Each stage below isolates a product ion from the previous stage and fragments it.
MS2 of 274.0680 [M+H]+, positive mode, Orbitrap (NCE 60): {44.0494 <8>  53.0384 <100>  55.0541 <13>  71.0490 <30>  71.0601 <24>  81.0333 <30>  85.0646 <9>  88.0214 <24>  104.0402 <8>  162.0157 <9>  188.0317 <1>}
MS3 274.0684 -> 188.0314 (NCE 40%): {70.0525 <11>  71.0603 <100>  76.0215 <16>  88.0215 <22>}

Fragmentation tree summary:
C10H16N3O2S2+ -(C4H6O2)-> C6H10N3S2+
1. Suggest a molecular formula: C10H15N3O2S2
2. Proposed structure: N(C)(C)c1nnc(SC(C(=O)OC)C2CC2)s1
